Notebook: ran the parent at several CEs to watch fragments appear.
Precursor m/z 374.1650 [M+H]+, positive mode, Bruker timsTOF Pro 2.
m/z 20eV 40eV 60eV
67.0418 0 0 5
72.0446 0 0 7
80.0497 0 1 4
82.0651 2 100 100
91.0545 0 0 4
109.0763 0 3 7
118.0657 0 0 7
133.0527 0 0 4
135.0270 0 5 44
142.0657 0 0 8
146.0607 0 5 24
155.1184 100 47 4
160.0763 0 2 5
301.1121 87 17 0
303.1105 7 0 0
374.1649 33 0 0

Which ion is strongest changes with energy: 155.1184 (C8H15N2O+) at the low end, 82.0651 (C5H8N+) at the high end.
1. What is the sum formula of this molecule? C18H23N5O2S
2. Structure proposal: Cc1ccc(NC(=O)c2nnc(CN3CCCC3C(=O)N(C)C)s2)cc1
